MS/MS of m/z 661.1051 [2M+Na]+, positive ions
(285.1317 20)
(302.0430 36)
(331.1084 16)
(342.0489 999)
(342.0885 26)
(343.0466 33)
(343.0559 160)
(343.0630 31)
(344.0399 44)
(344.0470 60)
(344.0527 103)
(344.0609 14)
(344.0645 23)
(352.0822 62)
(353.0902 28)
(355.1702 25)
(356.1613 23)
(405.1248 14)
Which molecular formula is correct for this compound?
C15H11F2N3OS
Index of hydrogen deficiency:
11
Instrument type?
Bruker timsTOF Pro 2
Which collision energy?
stepped 20/40/60 eV
CCS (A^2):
243.8
